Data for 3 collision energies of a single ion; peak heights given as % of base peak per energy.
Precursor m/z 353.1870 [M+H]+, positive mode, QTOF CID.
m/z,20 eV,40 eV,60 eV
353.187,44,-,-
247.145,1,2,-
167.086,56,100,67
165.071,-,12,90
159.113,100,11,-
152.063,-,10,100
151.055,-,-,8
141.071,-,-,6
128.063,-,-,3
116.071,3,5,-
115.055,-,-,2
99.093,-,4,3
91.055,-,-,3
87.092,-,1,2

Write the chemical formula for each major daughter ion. 167.086 C13H11+, 165.071 C13H9+, 159.113 C7H15N2O2+
Molecular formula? C21H24N2O3
What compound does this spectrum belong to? 1-[4-(2,2-diphenylacetyl)piperazin-1-yl]-2-methoxyethan-1-one
Deduced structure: COCC(=O)N1CCN(C(=O)C(c2ccccc2)c2ccccc2)CC1
